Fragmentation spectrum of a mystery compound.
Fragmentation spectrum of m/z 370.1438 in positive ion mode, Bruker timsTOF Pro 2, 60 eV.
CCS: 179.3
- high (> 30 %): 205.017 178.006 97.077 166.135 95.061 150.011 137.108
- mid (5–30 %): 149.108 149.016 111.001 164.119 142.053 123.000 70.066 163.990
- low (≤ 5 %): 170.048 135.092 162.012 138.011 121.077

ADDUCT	[M+H]+
PRECURSOR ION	C19H21ClN5O+
FORMULA	C19H20ClN5O
RDBE	12
SMILES	Cc1cc(C2CCCN(C(=O)c3c[nH]nc3-c3cccc(Cl)c3)C2)[nH]n1
